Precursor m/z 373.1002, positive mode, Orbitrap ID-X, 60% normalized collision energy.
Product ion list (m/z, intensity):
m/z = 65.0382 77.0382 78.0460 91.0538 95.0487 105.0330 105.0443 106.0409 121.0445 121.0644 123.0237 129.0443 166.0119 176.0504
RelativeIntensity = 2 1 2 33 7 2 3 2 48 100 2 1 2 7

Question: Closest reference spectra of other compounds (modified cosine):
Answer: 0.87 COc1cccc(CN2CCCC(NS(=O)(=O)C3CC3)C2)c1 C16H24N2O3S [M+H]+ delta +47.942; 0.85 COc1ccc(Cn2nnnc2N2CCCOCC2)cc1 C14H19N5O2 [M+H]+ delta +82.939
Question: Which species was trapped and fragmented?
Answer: [M+H]+
Question: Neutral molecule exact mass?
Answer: 372.0944
Question: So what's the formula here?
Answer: C19H17FN2O3S
Question: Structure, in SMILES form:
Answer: COc1cccc(CNC(=O)CSc2ncc(-c3ccc(F)cc3)o2)c1
